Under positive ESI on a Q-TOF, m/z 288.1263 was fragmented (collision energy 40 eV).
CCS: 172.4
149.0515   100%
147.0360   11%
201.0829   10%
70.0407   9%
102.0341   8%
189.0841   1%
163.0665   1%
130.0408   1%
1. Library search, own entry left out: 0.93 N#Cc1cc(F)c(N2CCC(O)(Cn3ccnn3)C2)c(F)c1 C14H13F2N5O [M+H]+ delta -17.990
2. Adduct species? [M+H]+
3. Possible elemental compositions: C13H21NO4S (-0.4 ppm), C14H14FN5O (+2.7 ppm), C10H19F2NO6 (+3.4 ppm), C14H17N5S (-5.0 ppm); 28 CHNOPSFCl formulas within 10 ppm
4. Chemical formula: C14H14FN5O
5. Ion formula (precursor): C14H15FN5O+
6. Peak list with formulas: 201.0829 C12H10FN2+; 149.0515 C8H6FN2+; 147.0360 C8H4FN2+; 102.0341 C7H4N+; 70.0407 C2H4N3+
7. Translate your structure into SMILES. c1cc(N2CCC(O)(Cn3ccnn3)C2)c(F)cc1C#N
